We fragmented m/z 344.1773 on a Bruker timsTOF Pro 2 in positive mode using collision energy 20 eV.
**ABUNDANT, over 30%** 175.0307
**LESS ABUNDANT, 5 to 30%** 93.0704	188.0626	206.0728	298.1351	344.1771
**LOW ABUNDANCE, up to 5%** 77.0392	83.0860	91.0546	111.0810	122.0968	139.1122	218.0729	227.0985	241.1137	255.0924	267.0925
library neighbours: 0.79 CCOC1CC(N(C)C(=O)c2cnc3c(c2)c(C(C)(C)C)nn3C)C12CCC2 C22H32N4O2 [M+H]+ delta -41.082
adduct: [M+H]+
candidate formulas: C19H22FN3O2 (+1.2 ppm), C11H26FN5O4S (+3.1 ppm), C11H27ClFN7S (-6.1 ppm), C14H25N5O3S (+6.4 ppm); 41 CHNOPSFCl formulas within 10 ppm
formula: C19H22FN3O2
smiles: c1c(F)c(C(=O)N(C)C2CC(OCC)C23CCC3)cc2nccnc12
